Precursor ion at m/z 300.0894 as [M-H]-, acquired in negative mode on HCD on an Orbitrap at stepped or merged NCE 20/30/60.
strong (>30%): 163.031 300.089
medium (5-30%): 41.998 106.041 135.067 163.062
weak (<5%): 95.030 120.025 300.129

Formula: C14H12FN5O2
Smiles: Cc1cc(-c2nnc(NC(=O)c3ccc(F)cc3)o2)n(C)n1
